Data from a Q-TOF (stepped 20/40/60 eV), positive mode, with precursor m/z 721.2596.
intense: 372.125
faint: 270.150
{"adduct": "[2M+Na]+", "formula": "C18H23NO4S", "fragments": "372.125 C18H23NNaO4S+", "rdbe": "8", "groups": "amide, sulfone, benzene ring, piperidine, furan", "smiles": "CCC1CCCCN1C(=O)c1oc2ccccc2c1CS(C)(=O)=O"}
